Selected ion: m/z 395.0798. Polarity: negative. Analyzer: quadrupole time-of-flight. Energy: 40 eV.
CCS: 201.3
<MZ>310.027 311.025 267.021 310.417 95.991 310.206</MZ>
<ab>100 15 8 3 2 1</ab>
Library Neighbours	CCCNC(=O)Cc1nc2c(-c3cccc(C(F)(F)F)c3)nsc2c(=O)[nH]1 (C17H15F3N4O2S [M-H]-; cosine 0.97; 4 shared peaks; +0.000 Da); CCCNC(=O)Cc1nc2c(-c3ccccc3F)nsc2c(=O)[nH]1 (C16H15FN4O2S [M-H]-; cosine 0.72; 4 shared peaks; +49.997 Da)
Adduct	[M-H]-
Formula	C17H15F3N4O2S
Fragments	310.027 C13H7F3N3OS-
Name	2-{7-oxo-3-[3-(trifluoromethyl)phenyl]-6H,7H-[1,2]thiazolo[4,5-d]pyrimidin-5-yl}-N-(propan-2-yl)acetamide
Smiles	CC(C)NC(=O)Cc1nc2c(-c3cccc(C(F)(F)F)c3)nsc2c(=O)[nH]1
